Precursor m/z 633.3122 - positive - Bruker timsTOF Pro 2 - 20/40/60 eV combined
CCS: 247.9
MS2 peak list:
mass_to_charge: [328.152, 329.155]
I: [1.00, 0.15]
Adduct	[2M+Na]+
Formula	C17H23NO4
